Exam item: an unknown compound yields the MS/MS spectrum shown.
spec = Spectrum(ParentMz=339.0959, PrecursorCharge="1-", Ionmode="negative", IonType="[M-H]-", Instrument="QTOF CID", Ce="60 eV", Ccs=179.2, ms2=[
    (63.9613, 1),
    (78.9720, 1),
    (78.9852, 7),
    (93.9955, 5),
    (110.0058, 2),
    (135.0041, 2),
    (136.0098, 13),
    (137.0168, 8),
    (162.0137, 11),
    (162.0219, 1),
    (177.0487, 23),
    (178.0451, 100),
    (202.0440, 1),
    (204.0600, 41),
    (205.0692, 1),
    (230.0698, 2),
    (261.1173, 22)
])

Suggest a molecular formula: C14H20N4O2S2. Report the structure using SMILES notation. Cc1nc(NC2CCN(S(C)(=O)=O)CC2)c2c(C)csc2n1. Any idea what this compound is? N-{2,5-dimethylthieno[2,3-d]pyrimidin-4-yl}-1-methanesulfonylpiperidin-4-amine.
